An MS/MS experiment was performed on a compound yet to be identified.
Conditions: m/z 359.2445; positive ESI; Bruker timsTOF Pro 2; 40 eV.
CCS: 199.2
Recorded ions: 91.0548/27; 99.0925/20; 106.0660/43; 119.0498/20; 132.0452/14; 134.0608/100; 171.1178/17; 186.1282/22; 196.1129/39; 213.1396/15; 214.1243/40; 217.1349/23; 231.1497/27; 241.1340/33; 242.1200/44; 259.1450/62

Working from [M+H]+: M = 359.2445 - 1.0073 = 358.2372 Da.
10 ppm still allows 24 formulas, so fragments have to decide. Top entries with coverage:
C20H30N4O2 +1.0 ppm, 100%
C13H27FN10O +5.3 ppm, 86%
C16H26N10 +8.5 ppm, 92%
Peak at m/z 242.1200: consistent with C15H16NO2+ from C20H30N4O2, impossible for C16H26N10.
Fragments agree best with C20H30N4O2, which has 8 rings plus double bonds and a +1.0 ppm error.
Fragments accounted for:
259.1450 C15H19N2O2+, loss of C5H12N2
242.1200 C15H16NO2+, loss of C5H15N3
241.1340 C15H17N2O+, loss of C5H14N2O
214.1243 C14H16NO+, loss of C6H15N3O
196.1129 C14H14N+, loss of C6H17N3O2
134.0608 C8H8NO+, loss of C12H23N3O
106.0660 C7H8N+, loss of C13H23N3O2
Possible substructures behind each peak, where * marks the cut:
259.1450 *Cc1ccc(C(=O)NC2CCCCC2C(N)=O)cc1
242.1200 *Cc1ccc(C(=O)NC2CCCCC2C(*)=O)cc1
214.1243 *Cc1ccc(C(=O)NC2CCCCC2*)cc1
134.0608 *Cc1ccc(C(=O)N*)cc1
Structure: CN1CCN(Cc2ccc(C(=O)NC3CCCCC3C(N)=O)cc2)CC1 (C20H30N4O2).
